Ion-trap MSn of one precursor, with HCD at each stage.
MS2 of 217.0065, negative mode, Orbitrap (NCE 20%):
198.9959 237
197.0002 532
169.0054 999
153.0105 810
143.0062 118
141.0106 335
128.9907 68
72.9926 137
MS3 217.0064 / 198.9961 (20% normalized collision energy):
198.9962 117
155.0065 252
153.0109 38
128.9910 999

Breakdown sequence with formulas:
C9H7ClFO3-, minus H2O gives C9H5ClFO2-
Adduct: [M-H]-
Formula: C9H8ClFO3
Smiles: O=C(O)C(O)Cc1c(F)cccc1Cl
